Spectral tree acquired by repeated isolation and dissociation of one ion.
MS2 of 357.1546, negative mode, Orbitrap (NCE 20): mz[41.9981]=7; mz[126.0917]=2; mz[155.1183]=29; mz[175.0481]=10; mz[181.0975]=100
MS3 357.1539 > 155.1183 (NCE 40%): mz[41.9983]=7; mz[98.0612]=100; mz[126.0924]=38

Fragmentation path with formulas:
C16H20F3N4O2- -(C8H5F3N2O)-> C8H15N2O-
ADDUCT	[M-H]-
FORMULA	C16H21F3N4O2
NAME	N-ethyl-1-{[({[4-(trifluoromethyl)pyridin-3-yl]methyl}carbamoyl)amino]methyl}cyclobutane-1-carboxamide
SMILES	CCNC(=O)C1(CNC(=O)NCc2cnccc2C(F)(F)F)CCC1
